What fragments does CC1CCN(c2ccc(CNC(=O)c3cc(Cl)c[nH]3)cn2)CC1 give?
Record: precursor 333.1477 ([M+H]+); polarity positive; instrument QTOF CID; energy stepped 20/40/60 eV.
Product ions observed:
107.061 (6) C6H7N2+
124.087 (3)
133.076 (3) C8H9N2+
136.087 (17) C7H10N3+
162.067 (5) C8H8N3O+
162.103 (6) C9H12N3+
176.119 (5) C10H14N3+
189.138 (4) C12H17N2+
204.150 (16) C12H18N3+
206.166 (100) C12H20N3+
232.145 (9) C13H18N3O+
333.148 (50) C17H22ClN4O+
CCS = 189.0
